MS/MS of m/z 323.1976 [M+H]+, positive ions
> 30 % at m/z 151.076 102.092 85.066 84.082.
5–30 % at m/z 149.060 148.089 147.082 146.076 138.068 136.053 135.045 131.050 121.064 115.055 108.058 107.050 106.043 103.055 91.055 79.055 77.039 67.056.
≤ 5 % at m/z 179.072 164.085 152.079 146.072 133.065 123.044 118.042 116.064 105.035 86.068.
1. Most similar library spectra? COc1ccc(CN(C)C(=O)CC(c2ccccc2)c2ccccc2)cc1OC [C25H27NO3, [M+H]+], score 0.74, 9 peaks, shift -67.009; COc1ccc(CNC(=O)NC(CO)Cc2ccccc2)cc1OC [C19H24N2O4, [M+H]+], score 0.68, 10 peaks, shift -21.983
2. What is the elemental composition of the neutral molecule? C17H26N2O4
3. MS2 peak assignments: 151.076 C9H11O2+; 136.053 C8H8O2+; 102.092 C5H12NO+; 85.066 C5H9O+; 84.082 C5H10N+
4. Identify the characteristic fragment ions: 107.050 = hydroxybenzyl, 91.055 = benzyl/tropylium
5. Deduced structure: COc1ccc(CCCNC(=O)NCC2CCCO2)cc1OC
6. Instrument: Bruker timsTOF Pro 2
7. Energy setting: 60 eV
8. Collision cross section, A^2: 172.4
